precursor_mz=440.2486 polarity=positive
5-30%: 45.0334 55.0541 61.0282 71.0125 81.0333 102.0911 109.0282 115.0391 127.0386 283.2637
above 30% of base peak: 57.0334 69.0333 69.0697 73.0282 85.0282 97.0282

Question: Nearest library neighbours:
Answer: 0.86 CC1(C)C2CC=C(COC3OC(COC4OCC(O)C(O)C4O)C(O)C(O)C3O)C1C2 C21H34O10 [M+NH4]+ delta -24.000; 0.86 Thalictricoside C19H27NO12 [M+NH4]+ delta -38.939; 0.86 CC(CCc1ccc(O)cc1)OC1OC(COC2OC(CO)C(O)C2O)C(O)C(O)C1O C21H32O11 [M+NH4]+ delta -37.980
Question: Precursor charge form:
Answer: [M+NH4]+
Question: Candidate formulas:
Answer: C19H34O10 (-1.0 ppm), C18H29F3N4O4 (+1.6 ppm), C24H30N4OS (+1.8 ppm), C22H35N2O2PS (-2.2 ppm), C23H32ClFN2O2 (+2.7 ppm); 53 CHNOPSFCl formulas within 5 ppm
Question: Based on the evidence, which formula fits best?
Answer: C19H34O10
Question: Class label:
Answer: Fatty Acyls / Fatty acyl glycosides
Question: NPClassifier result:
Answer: Fatty acids > Fatty acyl glycosides
Question: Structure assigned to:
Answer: 1-Octen-3-yl primeveroside
Question: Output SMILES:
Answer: C=CC(CCCCC)OC1OC(COC2OCC(O)C(O)C2O)C(O)C(O)C1O
Question: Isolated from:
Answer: Sedum sarmentosum, Trifolium subterraneum and 3 more
Question: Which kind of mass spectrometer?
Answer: Orbitrap ID-X
Question: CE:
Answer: 60% (normalized)
